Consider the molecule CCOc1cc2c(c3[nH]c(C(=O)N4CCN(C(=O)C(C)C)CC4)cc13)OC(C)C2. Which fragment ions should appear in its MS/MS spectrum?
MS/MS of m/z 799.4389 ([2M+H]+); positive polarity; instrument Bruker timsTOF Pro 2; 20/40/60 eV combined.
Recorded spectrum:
113.072 <28>[C5H9N2O+]  183.113 <26>[C9H15N2O2+]  216.102 <77>[C13H14NO2+]  244.097 <1000>[C14H14NO3+]  330.182 <77>[C18H24N3O3+]  400.224 <962>[C22H30N3O4+]
CCS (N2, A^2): 280.1
